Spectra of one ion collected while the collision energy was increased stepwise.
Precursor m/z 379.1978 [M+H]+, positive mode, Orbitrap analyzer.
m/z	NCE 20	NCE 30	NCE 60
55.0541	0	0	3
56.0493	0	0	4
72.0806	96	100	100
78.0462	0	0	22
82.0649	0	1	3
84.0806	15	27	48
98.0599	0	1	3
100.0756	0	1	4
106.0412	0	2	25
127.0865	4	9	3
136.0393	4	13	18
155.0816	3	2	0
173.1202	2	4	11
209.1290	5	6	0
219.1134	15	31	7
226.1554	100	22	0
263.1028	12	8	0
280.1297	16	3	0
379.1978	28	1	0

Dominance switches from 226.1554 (C11H20N3O2+) to 72.0806 (C4H10N+) across the collision energy range.
Composition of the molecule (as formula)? C18H26N4O5. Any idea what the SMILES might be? NC(CCCCNC(=O)OCc1ccc([N+](=O)[O-])cc1)C(=O)N1CCCC1.
